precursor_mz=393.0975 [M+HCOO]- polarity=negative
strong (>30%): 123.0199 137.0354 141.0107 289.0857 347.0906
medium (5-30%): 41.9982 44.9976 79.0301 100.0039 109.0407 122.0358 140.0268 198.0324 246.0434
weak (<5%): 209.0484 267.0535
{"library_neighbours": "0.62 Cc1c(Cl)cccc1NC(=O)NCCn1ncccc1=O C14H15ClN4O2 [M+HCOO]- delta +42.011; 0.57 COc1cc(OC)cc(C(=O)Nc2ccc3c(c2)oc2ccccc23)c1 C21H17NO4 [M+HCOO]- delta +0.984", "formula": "C16H17ClN4O3", "precursor_ion": "C17H18ClN4O5-", "fragments": "347.0906 C16H16ClN4O3-; 289.0857 C14H14ClN4O-; 198.0324 C9H9ClNO2-; 141.0107 C7H6ClO-; 140.0268 C7H7ClN-; 123.0199 C5H3N2O2-; 109.0407 C5H5N2O-; 41.9982 CNO-", "smiles": "Cc1cc(OCC(=O)NCCNC(=O)c2cnccn2)ccc1Cl", "instrument": "Orbitrap ID-X, MSn scans merged into one pseudo-MS2", "collision_energy": "merged NCE 15/20/40/60"}
